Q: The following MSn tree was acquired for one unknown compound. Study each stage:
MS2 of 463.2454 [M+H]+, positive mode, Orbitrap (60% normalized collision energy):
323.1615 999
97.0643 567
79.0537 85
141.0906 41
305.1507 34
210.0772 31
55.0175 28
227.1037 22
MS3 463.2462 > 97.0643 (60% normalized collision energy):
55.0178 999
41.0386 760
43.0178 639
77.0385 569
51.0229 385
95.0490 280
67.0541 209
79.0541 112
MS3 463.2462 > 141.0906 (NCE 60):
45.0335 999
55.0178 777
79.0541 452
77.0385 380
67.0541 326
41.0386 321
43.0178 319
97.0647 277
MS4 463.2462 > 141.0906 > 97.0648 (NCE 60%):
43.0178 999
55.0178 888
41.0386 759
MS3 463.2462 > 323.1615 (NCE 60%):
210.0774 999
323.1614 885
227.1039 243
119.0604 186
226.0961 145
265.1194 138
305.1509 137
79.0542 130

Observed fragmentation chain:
C25H31N6O3+ -(C19H22N6O2)-> C6H9O+
C25H31N6O3+ -(C17H18N6O)-> C8H13O2+ -(C2H4O)-> C6H9O+
C25H31N6O3+ -(C8H12O2)-> C17H19N6O+
MolecularFormula: C25H30N6O3. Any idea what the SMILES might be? Nc1ccc(-c2nc(N3CC4CCC(C3)O4)c3cnn(C4CCC5(CC4)OCCO5)c3n2)cc1.
